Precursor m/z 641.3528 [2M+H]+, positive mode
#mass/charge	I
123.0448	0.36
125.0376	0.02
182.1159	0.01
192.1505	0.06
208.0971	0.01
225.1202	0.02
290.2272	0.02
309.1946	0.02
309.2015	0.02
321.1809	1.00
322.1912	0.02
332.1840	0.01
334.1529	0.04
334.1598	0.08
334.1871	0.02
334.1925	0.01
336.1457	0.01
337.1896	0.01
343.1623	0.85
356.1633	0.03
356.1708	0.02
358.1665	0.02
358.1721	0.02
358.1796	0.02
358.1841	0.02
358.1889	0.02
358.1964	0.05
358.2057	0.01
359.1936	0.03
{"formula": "C17H24N2O4", "rdbe": "7", "smiles": "Cc1cc(C(=O)N2CCC(C3OCCC3C(N)=O)CC2)c(C)o1", "instrument": "Bruker timsTOF Pro 2", "collision_energy": "stepped 20/40/60 eV", "ccs": "251.2"}
